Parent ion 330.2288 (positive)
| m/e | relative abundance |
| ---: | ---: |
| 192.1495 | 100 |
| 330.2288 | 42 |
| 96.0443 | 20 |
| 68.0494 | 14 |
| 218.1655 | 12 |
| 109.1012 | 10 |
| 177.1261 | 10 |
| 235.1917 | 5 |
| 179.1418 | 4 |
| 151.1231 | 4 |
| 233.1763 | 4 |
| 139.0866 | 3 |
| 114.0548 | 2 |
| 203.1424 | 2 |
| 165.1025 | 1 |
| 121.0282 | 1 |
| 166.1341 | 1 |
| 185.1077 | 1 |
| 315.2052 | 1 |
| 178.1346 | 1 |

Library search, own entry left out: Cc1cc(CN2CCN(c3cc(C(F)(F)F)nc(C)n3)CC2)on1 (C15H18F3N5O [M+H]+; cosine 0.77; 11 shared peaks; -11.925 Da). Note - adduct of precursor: [M+H]+. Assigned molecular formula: C18H27N5O. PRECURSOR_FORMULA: C18H28N5O+. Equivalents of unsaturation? 8. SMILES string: Cc1nc(N2CCN(Cc3coc(C)n3)CC2)cc(C(C)(C)C)n1. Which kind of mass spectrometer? Orbitrap ID-X. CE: NCE 45%.
